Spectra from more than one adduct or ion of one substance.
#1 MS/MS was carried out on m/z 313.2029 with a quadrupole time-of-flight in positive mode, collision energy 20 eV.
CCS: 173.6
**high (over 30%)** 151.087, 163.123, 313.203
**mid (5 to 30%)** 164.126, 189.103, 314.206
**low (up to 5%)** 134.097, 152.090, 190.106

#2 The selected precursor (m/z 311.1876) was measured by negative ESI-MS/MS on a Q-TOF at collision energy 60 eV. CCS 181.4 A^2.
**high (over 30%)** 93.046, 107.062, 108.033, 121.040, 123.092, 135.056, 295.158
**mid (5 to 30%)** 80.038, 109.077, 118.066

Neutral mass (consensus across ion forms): 312.1956 from 313.2029 as [M+H]+; 312.1949 from 311.1876 as [M-H]-
FORMULA: C18H24N4O
FRAGMENTS: from the [M+H]+ precursor, 189.103 C11H13N2O+; 163.123 C10H15N2+; 151.087 C8H11N2O+
NAME: 2-[1-(3-tert-butyl-1H-pyrazole-4-carbonyl)piperidin-3-yl]pyridine
SMILES: CC(C)(C)c1n[nH]cc1C(=O)N1CCCC(c2ccccn2)C1
